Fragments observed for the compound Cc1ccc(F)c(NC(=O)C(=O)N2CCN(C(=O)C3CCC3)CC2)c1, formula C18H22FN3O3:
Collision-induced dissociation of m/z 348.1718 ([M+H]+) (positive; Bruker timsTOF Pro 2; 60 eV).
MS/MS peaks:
MZ	Rel. Int.	Annotation
70.0666	28	C4H8N+
71.0621	20	C3H7N2+
77.0397	18
85.0777	24	C4H9N2+
97.0454	23	C6H6F+
113.0718	100	C5H9N2O+
124.0565	82	C7H7FN+
152.0524	16	C8H7FNO+
Ion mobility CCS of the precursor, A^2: 189.3
